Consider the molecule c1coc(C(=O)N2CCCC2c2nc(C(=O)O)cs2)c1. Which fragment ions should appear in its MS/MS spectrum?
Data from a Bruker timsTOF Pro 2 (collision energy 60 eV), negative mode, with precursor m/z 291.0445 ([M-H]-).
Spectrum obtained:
# m/e,I(rel)
70.998,3
82.996,100
90.035,19
108.019,2
110.023,2
123.016,31
153.048,4
